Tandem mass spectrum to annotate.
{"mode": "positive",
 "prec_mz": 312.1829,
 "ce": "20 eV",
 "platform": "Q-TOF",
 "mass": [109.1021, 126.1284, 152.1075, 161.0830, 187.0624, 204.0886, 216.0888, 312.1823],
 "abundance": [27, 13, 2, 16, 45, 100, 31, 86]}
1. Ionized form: [M+H]+
2. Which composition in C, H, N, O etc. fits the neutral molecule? C17H21N5O
3. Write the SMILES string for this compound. O=C(Nc1cnn(-c2ccccc2)n1)N1CCC1C1CCCC1
4. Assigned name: 2-cyclopentyl-N-(2-phenyl-2H-1,2,3-triazol-4-yl)azetidine-1-carboxamide
